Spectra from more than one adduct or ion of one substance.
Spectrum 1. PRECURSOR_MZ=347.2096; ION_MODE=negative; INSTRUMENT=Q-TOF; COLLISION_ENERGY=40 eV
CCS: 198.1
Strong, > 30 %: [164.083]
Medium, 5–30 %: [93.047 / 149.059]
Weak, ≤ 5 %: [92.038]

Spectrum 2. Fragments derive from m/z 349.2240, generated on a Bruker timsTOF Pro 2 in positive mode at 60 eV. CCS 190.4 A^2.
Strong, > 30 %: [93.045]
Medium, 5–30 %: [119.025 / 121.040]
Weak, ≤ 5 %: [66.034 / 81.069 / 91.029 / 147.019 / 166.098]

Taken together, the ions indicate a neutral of 348.2169 from 347.2096 as [M-H]-, 348.2167 from 349.2240 as [M+H]+.
{"formula": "C18H28N4O3", "fragments": "from the [M-H]- precursor, 164.083 C8H10N3O-, 149.059 C9H9O2-, 93.047 C5H5N2-", "smiles": "CC(C)C1OCCCC1CNC(=O)Nc1ccnc(C(=O)N(C)C)c1"}
